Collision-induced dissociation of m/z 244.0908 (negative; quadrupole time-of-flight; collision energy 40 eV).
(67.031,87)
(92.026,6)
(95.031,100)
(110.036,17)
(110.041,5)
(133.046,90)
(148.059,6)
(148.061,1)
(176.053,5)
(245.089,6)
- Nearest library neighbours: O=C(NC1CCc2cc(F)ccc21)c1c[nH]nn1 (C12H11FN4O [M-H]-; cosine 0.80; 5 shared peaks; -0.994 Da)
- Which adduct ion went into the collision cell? [M-H]-
- What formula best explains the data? C13H12FN3O
- Which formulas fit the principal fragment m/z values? 176.053 C10H7FNO-; 148.059 C9H7FN-; 133.046 C9H6F-; 110.036 C4H4N3O-; 95.031 C6H4F-
- Top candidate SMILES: O=C(NC1CCc2cc(F)ccc21)c1cc[nH]n1
